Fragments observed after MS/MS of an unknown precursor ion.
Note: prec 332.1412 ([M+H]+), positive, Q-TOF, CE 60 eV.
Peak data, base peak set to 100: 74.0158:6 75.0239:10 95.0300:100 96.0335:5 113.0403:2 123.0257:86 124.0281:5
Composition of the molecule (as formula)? C17H18FN3O3. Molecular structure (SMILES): O=C(Cc1ccon1)N1CCCN(C(=O)c2ccc(F)cc2)CC1.
